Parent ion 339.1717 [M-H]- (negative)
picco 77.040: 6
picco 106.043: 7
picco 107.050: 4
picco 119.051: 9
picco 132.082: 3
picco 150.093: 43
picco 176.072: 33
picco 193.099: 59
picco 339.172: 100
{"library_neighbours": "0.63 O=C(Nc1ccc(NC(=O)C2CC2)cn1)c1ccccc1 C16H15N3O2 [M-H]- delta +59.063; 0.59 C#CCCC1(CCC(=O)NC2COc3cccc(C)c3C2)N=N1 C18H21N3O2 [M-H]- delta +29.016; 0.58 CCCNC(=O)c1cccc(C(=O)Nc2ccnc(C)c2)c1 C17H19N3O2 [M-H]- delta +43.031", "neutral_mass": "340.1787", "candidate_formulas": "C20H24N2O3 (+0.8 ppm), C18H26F2N2S (+1.5 ppm), C15H30F2N2S2 (-8.4 ppm); 42 CHNOPSFCl formulas within 10 ppm", "formula": "C20H24N2O3", "precursor_ion": "C20H23N2O3-", "fragments": "193.099 C10H13N2O2-; 176.072 C10H10NO2-; 150.093 C9H12NO-; 119.051 C8H7O-; 106.043 C7H6O-", "smiles": "O=C(NCCCc1ccc(O)cc1)NC1CCOC1c1ccccc1", "name": "1-[3-(4-hydroxyphenyl)propyl]-3-(2-phenyloxolan-3-yl)urea", "instrument": "Bruker timsTOF Pro 2", "collision_energy": "20/40/60 eV combined", "ccs": "182.9"}
